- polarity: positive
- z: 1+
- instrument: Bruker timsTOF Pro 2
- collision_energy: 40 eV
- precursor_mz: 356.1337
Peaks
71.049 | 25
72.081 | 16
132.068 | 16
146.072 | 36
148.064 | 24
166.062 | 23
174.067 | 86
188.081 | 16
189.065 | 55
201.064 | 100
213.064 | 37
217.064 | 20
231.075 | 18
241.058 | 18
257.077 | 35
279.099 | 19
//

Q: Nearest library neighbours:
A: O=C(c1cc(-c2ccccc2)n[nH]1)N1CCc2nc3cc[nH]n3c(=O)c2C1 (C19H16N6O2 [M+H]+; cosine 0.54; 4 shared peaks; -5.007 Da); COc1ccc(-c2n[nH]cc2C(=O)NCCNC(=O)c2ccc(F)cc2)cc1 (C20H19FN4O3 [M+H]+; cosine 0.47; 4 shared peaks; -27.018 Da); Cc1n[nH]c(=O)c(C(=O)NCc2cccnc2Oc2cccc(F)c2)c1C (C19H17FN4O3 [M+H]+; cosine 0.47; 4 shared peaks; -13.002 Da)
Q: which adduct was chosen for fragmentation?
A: [M+H]+
Q: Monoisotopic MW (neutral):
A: 355.1256
Q: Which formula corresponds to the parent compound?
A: C15H16F3N5O2
Q: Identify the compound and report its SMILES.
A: O=C(Nc1ccccc1NCC(F)(F)F)c1cn(C2CCOC2)nn1
